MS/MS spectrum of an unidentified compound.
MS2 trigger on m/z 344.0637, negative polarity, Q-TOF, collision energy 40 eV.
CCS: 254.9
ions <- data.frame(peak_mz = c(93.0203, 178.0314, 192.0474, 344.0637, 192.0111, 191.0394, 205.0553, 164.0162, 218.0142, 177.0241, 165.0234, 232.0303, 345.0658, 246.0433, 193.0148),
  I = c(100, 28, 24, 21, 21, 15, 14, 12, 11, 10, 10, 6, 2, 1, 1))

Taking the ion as [M-H]-, the neutral mass is 344.0637 + 1.0073 = 345.0710 Da.
Searched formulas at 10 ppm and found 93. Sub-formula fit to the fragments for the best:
C12H13F2N5O3S +0.8 ppm, 99%
C17H16ClN3OS +2.1 ppm, 99%
C15H15N5OS2 -2.4 ppm, 99%
Candidate C15H15N5OS2 preferred (-2.4 ppm, RDBE 11); candidates such as C12H13F2N5O3S achieve the same coverage only with more heteroatom kinds.
Explained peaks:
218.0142 C8H4N5OS-, loss of C7H10S
192.0111 C7H4N4OS-, loss of C8H10NS
177.0241 C7H5N4S-, loss of C8H9NOS
165.0234 C6H5N4S-, loss of C9H9NOS
164.0162 C8H6NOS-, loss of C7H8N4S
Suggested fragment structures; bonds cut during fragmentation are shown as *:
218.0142 *CN(*)C(=O)c1sc(-c2nnc[nH]2)nc1C
192.0111 *C(=O)c1sc(-c2nnc[nH]2)nc1C
165.0234 *c1sc(-c2nnc[nH]2)nc1C
Assigned: N-cyclopropyl-4-methyl-N-[(thiophen-3-yl)methyl]-2-(4H-1,2,4-triazol-3-yl)-1,3-thiazole-5-carboxamide / C15H15N5OS2 / Cc1nc(-c2nnc[nH]2)sc1C(=O)N(Cc1ccsc1)C1CC1
